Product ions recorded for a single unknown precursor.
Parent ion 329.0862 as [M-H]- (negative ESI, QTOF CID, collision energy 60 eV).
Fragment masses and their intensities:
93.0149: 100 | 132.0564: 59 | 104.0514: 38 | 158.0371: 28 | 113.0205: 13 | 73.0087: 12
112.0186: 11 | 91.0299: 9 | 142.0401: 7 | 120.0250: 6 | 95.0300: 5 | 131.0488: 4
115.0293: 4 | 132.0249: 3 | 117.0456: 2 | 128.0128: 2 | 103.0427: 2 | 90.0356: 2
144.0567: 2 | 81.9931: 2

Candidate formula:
C16H12F2N4O2
Can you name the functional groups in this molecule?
amide; benzene ring; pyrazole; aryl fluoride
Annotated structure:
O=C(CNC(=O)c1ccc(F)cc1F)Nc1ccc2c[nH]nc2c1
